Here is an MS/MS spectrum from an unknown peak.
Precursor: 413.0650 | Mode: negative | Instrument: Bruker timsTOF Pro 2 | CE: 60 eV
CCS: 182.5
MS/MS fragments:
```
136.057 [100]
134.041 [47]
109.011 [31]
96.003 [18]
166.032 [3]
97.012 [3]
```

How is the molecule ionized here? [M+HCOO]-. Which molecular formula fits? C16H17FN2O3S2. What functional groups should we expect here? amide, aniline nitrogen, sulfonamide, benzene ring, thiophene, aryl fluoride. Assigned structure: CC(=O)NCCc1ccc(S(=O)(=O)N2CCc3cc(F)ccc32)s1. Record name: N-(2-{5-[(5-fluoro-2,3-dihydro-1H-indol-1-yl)sulfonyl]thiophen-2-yl}ethyl)acetamide.
